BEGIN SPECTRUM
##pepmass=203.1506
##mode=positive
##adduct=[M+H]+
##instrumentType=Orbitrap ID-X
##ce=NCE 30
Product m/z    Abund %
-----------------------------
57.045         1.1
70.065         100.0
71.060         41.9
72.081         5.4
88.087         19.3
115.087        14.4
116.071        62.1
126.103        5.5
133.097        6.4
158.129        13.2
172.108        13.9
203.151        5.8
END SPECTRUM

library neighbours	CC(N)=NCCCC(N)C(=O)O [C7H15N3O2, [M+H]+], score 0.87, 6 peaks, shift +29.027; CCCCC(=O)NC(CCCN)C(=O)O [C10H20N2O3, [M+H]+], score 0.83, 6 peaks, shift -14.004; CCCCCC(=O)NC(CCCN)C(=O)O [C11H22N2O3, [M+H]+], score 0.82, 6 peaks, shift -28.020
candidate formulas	C8H18N4O2 (+1.7 ppm)
formula	C8H18N4O2
fragments	172.108 C7H14N3O2+; 158.129 C7H16N3O+; 133.097 C5H13N2O2+; 116.071 C5H10NO2+; 115.087 C5H11N2O+; 88.087 C3H10N3+; 71.060 C3H7N2+; 70.065 C4H8N+
neutral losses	CH5N (methylamine) to 172.108
class	Amino acids, peptides, and analogues
smiles	N(CCCC(N)C(=O)O)C(=NC)NC
name	Symmetric dimethylarginine
